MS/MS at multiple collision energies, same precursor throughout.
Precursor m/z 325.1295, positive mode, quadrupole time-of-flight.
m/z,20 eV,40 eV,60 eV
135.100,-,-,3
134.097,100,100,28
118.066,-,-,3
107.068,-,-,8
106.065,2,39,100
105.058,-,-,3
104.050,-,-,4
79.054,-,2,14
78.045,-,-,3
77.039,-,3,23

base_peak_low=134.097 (C9H12N+); base_peak_high=106.065 (C7H8N+)
ADDUCT	[M+H]+
FRAGMENTS	134.097 C9H12N+; 106.065 C7H8N+; 79.054 C6H7+; 77.039 C6H5+
FORMULA	C17H16N4O3
SMILES	CCN(Cc1nc(-c2cccc([N+](=O)[O-])c2)no1)c1ccccc1
NAME	N-ethyl-N-{[3-(3-nitrophenyl)-1,2,4-oxadiazol-5-yl]methyl}aniline
